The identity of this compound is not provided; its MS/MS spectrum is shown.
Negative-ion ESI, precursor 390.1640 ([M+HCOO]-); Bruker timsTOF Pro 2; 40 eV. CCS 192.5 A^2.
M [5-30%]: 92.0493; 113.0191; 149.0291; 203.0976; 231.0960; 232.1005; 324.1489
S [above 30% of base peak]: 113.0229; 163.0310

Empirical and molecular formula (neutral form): C19H21F2N3O. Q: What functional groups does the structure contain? urea, benzene ring, pyridine, aryl fluoride. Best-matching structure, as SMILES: O=C(NCc1cccnc1)N(Cc1cc(F)ccc1F)C1CCCC1. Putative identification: 3-cyclopentyl-3-[(2,5-difluorophenyl)methyl]-1-[(pyridin-3-yl)methyl]urea.
